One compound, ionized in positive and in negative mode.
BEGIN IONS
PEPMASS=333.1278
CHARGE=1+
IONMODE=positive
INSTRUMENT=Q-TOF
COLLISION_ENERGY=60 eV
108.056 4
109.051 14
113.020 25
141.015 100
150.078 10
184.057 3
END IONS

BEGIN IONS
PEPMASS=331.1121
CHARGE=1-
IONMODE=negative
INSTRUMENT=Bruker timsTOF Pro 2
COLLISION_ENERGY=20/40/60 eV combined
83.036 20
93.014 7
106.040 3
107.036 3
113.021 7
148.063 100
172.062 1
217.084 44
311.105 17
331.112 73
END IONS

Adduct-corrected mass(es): 332.1205 from 333.1278 as [M+H]+; 332.1194 from 331.1121 as [M-H]-.
formula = C15H14F2N6O
fragments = from the [M-H]- precursor, 311.105 C15H12FN6O-, 148.063 C6H6N5-, 113.021 C6H3F2-, 93.014 C6H2F-
smiles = Cc1cc(NCCNC(=O)c2ccc(F)cc2F)n2ncnc2n1
name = 2,4-difluoro-N-[2-({5-methyl-[1,2,4]triazolo[1,5-a]pyrimidin-7-yl}amino)ethyl]benzamide
